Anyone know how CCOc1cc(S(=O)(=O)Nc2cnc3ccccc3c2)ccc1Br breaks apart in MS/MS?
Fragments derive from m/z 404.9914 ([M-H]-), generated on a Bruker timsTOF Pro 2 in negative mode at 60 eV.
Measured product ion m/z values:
78.9198 100 Br-
169.9368 21 C6H3BrO-
185.9309 8
284.9796 6
284.9843 5
143.0656 5
143.0621 4 C9H7N2-
232.0622 3
CCS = 185.7
